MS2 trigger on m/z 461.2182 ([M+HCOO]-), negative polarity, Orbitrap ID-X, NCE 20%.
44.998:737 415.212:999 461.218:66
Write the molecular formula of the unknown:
C24H32O6
Interpreted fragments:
415.212 C24H31O6-
Losses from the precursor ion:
CH2O2 (formic acid from the adduct) to 415.212
From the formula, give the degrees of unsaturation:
9
Compound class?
Lipids and lipid-like molecules / Steroids and steroid derivatives
Anyone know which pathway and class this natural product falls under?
Terpenoids; Steroids
Predicted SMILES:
CC12CCC(O)CC1CCC1C2C(=O)C(O)C2(C)C(c3ccc(=O)oc3)CCC12O
Which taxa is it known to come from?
Bufo gargarizans, Bufo bufo
